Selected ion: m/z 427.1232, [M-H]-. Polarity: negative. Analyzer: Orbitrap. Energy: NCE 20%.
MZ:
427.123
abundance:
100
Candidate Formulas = C15H24Cl2F2N6O2 (-0.3 ppm), C24H20N4O2S (-0.5 ppm), C14H23F6N2O4P (+1.2 ppm), C19H26ClF4O2P (+2.3 ppm), C13H29Cl2F2N4O3P (-4.1 ppm); 119 CHNOPSFCl formulas within 5 ppm
Formula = C24H20N4O2S
